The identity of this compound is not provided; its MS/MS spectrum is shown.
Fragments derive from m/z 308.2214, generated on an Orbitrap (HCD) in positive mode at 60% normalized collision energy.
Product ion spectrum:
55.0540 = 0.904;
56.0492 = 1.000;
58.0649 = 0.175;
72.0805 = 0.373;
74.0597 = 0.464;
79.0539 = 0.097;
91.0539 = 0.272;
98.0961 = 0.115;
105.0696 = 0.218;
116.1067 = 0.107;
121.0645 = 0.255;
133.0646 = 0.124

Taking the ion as [M+H]+, the neutral mass is 308.2214 - 1.0073 = 307.2141 Da.
6 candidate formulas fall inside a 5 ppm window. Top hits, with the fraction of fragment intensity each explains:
C13H30ClN5O +0.8 ppm, 76%
C12H30N5O2P +1.3 ppm, 76%
C18H29NO3 -2.0 ppm, 100%
C11H26FN7O2 +3.0 ppm, 76%
C11H29N7OS -4.3 ppm, 76%
Fragments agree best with C18H29NO3, which has 5 rings plus double bonds and a -2.0 ppm error.
Annotated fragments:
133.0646 C9H9O+, loss of C9H21NO2
121.0645 C8H9O+, loss of C10H21NO2
105.0696 C8H9+, loss of C10H21NO3
91.0539 C7H7+, loss of C11H23NO3; benzyl/tropylium
74.0597 C3H8NO+, loss of C15H22O2
72.0805 C4H10N+, loss of C14H20O3
58.0649 C3H8N+, loss of C15H22O3
56.0492 C3H6N+, loss of C15H24O3
55.0540 C4H7+, loss of C14H23NO3
Which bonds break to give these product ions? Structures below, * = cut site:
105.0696 *CCc1ccc(*)cc1
91.0539 *Cc1ccc(*)cc1
74.0597 *CC(O)CN*
72.0805 *CNC(C)C
So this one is Levobetaxolol, C18H29NO3, with SMILES CC(C)NCC(O)COc1ccc(CCOCC2CC2)cc1.
